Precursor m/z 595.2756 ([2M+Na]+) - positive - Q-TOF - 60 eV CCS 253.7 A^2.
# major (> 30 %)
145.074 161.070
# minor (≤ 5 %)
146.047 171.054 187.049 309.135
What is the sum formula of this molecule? C15H18N4O2. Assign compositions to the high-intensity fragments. 171.054 C8H8N2NaO+; 161.070 C7H10N2NaO+; 145.074 C7H10N2Na+. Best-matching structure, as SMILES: COc1ccc(C)nc1NC(=O)NC(C)c1ccccn1.
